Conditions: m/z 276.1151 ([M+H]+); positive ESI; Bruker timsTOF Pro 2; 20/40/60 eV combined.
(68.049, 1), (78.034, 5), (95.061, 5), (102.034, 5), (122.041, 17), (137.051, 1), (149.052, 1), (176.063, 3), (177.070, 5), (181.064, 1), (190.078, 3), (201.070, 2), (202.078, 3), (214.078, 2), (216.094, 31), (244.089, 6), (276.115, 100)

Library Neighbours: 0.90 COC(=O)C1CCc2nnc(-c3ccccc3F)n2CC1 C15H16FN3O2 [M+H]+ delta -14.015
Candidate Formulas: C11H15F2N3O3 (-1.2 ppm), C14H14FN3O2 (+3.0 ppm), C9H14F5N3O (+7.7 ppm); 22 CHNOPSFCl formulas within 10 ppm
Formula: C14H14FN3O2
Precursor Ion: C14H15FN3O2+
Fragments: 244.089 C13H11FN3O+; 216.094 C12H11FN3+; 202.078 C11H9FN3+
Name: methyl 3-(2-fluorophenyl)-5H,6H,7H,8H-[1,2,4]triazolo[4,3-a]pyridine-6-carboxylate
Smiles: COC(=O)C1CCc2nnc(-c3ccccc3F)n2C1
